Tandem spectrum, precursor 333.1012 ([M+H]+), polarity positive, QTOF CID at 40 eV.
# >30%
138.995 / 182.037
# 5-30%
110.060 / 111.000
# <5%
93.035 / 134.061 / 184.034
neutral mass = 332.0928
fragments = 182.037 C9H9ClNO+, 138.995 C7H4ClO+, 111.000 C6H4Cl+, 110.060 C6H8NO+
formula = C17H17ClN2O3
rdbe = 10
smiles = CC(=O)Nc1cccc(OCCNC(=O)c2cccc(Cl)c2)c1
